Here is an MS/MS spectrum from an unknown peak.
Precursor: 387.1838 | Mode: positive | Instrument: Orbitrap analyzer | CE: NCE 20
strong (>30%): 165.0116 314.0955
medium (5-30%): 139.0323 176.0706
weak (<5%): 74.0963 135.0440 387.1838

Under [M+H]+, neutral M equals 387.1838 - 1.0073 = 386.1765 Da.
formula_candidates=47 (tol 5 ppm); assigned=C20H26N4O2S; error=-2.9 ppm; rdbe=10
Major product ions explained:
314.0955 C16H16N3O2S+, loss of diethylamine (C4H11N)
176.0706 C10H10NO2+, loss of C10H17N3S
165.0116 C7H5N2OS+, loss of C13H22N2O
139.0323 C6H7N2S+, loss of C14H20N2O2
74.0963 C4H12N+, loss of C16H15N3O2S
Substructures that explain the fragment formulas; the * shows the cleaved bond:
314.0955 *C(CNC(=O)c1sc2nccn2c1C)c1cccc(OC)c1
176.0706 *C(=O)NCC(*)c1cccc(OC)c1
165.0116 *C(=O)c1sc2nccn2c1C
139.0323 *c1sc2nccn2c1C
Here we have N-[2-(diethylamino)-2-(3-methoxyphenyl)ethyl]-3-methylimidazo[2,1-b][1,3]thiazole-2-carboxamide, C20H26N4O2S, whose SMILES is CCN(CC)C(CNC(=O)c1sc2nccn2c1C)c1cccc(OC)c1.
